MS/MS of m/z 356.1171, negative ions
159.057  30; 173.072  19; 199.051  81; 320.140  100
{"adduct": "[M+Cl]-", "neutral_mass": "321.1477", "formula": "C19H19N3O2", "smiles": "CCc1ccccc1NC(=O)COc1nc(C)nc2ccccc12", "instrument": "Orbitrap ID-X", "collision_energy": "merged NCE 15/20/60"}
